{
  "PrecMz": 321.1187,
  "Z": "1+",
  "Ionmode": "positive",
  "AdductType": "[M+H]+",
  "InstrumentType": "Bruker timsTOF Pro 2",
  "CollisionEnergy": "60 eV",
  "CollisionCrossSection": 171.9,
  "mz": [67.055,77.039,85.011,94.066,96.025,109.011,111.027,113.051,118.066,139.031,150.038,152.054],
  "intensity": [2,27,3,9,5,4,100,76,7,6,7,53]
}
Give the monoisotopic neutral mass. 320.1107. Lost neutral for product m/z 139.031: C9H14N2S. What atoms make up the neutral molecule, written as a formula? C15H17FN4OS. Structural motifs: urea; pyridine; thiazole; aryl fluoride. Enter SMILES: Cc1nc2c(s1)C(N(C)C(=O)Nc1ccncc1F)CCC2.
